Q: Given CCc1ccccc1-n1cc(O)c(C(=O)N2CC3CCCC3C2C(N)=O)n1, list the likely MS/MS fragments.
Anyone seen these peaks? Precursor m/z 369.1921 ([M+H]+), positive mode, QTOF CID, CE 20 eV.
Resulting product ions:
# MZ;relative abundance
110.097;0.06
215.082;0.14
324.171;1.00
352.165;0.07
CCS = 188.1
